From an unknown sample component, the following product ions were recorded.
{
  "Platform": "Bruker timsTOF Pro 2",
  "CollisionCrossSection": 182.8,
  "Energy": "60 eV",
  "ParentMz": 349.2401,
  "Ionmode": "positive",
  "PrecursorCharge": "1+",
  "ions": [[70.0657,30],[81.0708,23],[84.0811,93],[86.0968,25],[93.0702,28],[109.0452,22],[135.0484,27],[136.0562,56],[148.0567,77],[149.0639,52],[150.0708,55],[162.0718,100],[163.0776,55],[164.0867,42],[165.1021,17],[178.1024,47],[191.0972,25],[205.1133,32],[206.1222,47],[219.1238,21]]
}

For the [M+H]+ case the neutral comes to 349.2401 - 1.0073 = 348.2328 Da.
Accurate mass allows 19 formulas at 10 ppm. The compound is C19H29FN4O (+0.8 ppm, 7 rings plus double bonds).
Assigned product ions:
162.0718 C10H9FN+, loss of C9H21N3O
150.0708 C9H9FN+, loss of C10H21N3O
148.0567 C9H7FN+, loss of C10H23N3O
136.0562 C8H7FN+, loss of C11H23N3O
84.0811 C5H10N+, loss of C14H20FN3O
Identified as C(C)N1CCN(c2ccc(F)cc2C(C)NC(=O)C2CCCN2)CC1 (molecular formula C19H29FN4O).
